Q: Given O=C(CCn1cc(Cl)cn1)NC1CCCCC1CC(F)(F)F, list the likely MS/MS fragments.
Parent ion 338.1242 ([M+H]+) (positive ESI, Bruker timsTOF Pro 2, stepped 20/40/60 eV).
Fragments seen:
72.045   5
103.006   3
123.042   2
125.077   2
145.083   2
157.017   30
165.089   4
236.127   100
338.125   49
